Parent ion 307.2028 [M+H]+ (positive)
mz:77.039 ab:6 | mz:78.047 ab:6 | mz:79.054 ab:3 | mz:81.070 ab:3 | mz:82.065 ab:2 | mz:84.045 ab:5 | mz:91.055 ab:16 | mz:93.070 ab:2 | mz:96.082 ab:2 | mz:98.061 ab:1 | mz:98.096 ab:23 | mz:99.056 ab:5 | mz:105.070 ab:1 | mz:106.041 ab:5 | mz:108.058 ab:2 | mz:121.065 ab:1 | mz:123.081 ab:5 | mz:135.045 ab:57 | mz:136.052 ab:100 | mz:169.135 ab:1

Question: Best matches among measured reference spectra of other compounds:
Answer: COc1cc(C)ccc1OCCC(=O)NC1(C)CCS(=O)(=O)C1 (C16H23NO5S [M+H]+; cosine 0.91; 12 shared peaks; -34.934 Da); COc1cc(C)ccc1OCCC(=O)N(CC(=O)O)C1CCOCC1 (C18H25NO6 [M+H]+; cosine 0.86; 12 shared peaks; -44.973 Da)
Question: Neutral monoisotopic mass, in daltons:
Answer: 306.1943
Question: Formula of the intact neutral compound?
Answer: C17H26N2O3
Question: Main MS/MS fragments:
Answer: 136.052 C8H8O2+; 135.045 C8H7O2+; 123.081 C8H11O+; 98.096 C6H12N+; 91.055 C7H7+; 84.045 C4H6NO+; 78.047 C6H6+; 77.039 C6H5+
Question: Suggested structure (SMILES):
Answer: COc1cc(C)ccc1OCCC(=O)N1CCC(N)CC1C
Question: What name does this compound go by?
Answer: 1-(4-amino-2-methylpiperidin-1-yl)-3-(2-methoxy-4-methylphenoxy)propan-1-one
Question: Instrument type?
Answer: Bruker timsTOF Pro 2
Question: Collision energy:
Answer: 60 eV
Question: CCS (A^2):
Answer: 176.8
